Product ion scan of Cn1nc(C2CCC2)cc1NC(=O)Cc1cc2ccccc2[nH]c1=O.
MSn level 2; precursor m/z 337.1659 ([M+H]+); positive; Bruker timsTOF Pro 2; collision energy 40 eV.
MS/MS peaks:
(124.0872 285) (C6H10N3+)
(130.0653 83) (C9H8N+)
(152.1186 205) (C8H14N3+)
(158.0605 1000) (C10H8NO+)
(186.0555 55) (C11H8NO2+)
Ion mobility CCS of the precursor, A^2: 187.3
